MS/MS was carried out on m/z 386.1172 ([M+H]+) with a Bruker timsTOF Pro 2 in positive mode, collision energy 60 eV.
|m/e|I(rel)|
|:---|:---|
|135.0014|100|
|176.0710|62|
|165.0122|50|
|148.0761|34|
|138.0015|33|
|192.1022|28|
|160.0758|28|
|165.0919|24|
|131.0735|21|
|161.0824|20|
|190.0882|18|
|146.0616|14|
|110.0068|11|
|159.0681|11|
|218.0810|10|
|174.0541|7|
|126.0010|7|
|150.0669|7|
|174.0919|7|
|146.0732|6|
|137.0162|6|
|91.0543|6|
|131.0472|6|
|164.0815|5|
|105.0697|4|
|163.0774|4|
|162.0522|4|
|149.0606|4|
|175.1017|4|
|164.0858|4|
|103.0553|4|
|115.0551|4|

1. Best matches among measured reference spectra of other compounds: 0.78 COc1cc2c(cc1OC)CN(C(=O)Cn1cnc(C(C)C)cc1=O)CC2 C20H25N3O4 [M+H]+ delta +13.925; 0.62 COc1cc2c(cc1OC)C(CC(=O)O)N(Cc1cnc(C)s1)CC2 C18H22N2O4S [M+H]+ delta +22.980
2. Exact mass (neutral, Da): 385.1096
3. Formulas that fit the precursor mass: C19H19N3O4S (+0.8 ppm), C14H20ClN7O2S (+3.0 ppm), C11H18ClF2N7O4 (+5.8 ppm), C12H24N3O7PS (+6.9 ppm); 133 CHNOPSFCl formulas within 10 ppm
4. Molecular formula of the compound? C19H19N3O4S
5. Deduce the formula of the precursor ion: C19H20N3O4S+
6. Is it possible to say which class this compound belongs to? Organoheterocyclic compounds > Tetrahydroisoquinolines
7. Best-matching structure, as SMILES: C1c2cc(OC)c(OC)cc2CCN1C(=O)Cn1cnc2sccc2c1=O
8. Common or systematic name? 3-[2-(6,7-dimethoxy-1,2,3,4-tetrahydroisoquinolin-2-yl)-2-oxoethyl]-3H,4H-thieno[2,3-d]pyrimidin-4-one
